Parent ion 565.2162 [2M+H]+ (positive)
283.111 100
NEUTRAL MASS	282.1038
FORMULA	C13H18N2O3S
RDBE	6
SMILES	Cc1nscc1C(=O)N1CCCCC1CCC(=O)O
INSTRUMENT	Bruker timsTOF Pro 2
COLLISION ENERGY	20 eV
CCS	218.6
